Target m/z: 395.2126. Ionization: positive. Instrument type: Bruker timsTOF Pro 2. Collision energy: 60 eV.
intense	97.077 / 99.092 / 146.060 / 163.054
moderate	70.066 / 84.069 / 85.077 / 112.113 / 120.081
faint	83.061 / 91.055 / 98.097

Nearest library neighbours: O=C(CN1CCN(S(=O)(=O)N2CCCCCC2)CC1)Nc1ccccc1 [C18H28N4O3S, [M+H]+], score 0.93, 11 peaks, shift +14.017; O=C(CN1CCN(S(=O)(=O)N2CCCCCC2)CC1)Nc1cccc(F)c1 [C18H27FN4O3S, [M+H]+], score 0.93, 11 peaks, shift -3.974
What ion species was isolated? [M+H]+
State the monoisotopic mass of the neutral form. 394.2039
Formula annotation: C19H30N4O3S
Annotate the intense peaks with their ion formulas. 146.060 C9H8NO+; 120.081 C8H10N+; 99.092 C5H11N2+; 97.077 C5H9N2+; 85.077 C4H9N2+
Best-matching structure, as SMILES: Cc1cccc(NC(=O)CN2CCN(S(=O)(=O)N3CCCCCC3)CC2)c1
